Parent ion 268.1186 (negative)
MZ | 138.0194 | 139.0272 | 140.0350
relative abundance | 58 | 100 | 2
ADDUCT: [M-H]-
CANDIDATE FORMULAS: C13H19NO5 (-1.7 ppm), C7H20N5O4P (+2.2 ppm), C14H20FNOS (+3.4 ppm); 7 CHNOPSFCl formulas within 5 ppm
FORMULA: C13H19NO5
FRAGMENTS: 139.0272 C6H5NO3-, 138.0194 C6H4NO3-
SMILES: COC(O)(CC(C)C)C1Oc2cc(C)[nH]c(=O)c2O1
INSTRUMENT: Orbitrap ID-X
COLLISION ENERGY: 20% (normalized)
